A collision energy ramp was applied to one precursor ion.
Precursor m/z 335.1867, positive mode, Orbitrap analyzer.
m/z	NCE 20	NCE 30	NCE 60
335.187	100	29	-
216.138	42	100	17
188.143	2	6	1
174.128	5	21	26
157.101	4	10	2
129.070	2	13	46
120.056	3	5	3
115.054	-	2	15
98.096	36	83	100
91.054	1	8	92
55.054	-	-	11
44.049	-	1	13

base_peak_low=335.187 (C20H23N4O+); base_peak_high=98.096 (C6H12N+)
1. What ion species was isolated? [M+H]+
2. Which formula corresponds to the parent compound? C20H22N4O
3. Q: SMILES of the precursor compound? O=C(Cn1nnc2ccccc21)N1CCCCCC1c1ccccc1
